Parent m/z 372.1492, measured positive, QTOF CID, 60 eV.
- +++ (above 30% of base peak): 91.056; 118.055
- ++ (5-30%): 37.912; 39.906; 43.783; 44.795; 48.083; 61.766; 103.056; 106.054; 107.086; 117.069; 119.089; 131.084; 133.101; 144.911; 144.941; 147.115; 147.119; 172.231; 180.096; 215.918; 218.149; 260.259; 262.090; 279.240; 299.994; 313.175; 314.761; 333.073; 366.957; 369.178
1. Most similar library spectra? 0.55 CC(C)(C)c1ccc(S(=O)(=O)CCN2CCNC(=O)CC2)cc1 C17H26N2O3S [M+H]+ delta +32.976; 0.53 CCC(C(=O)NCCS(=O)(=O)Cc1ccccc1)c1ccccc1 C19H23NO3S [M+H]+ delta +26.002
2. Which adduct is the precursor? [M+H]+
3. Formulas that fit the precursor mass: C18H21N5O2S (+0.9 ppm), C15H22FN5O3S (-2.2 ppm), C12H26ClN5O4S (+6.8 ppm), C16H20F3N5S (+7.5 ppm); 81 CHNOPSFCl formulas within 10 ppm
4. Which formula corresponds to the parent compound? C18H21N5O2S
5. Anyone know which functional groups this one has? aniline nitrogen, sulfonamide, benzene ring
6. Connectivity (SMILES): c1(C)c(C)c(C)c(C)c(C)c1S(=O)(=O)Nc1cccc(-c2nnn[nH]2)c1
7. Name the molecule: 2,3,4,5,6-pentamethyl-N-[3-(1H-1,2,3,4-tetrazol-5-yl)phenyl]benzene-1-sulfonamide
